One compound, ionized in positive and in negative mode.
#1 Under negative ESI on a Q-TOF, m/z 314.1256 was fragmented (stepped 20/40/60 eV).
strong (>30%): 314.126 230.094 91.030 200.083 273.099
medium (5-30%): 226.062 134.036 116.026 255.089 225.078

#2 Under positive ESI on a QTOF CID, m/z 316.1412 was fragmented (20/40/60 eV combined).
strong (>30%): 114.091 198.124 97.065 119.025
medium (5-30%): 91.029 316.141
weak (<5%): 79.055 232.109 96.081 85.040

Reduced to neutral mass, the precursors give 315.1329 from 314.1256 as [M-H]-; 315.1339 from 316.1412 as [M+H]+.
1. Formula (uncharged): C15H17N5O3
2. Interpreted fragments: from the [M-H]- precursor, 273.099 C13H13N4O3-, 230.094 C12H12N3O2-, 226.062 C12H8N3O2-, 200.083 C11H10N3O-, 91.030 C5H3N2-
3. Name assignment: 5-cyano-N-[(3-methyl-1,2,4-oxadiazol-5-yl)(oxan-4-yl)methyl]-1H-pyrrole-2-carboxamide
4. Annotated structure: N#Cc1ccc(C(=O)NC(c2nc(C)no2)C2CCOCC2)[nH]1
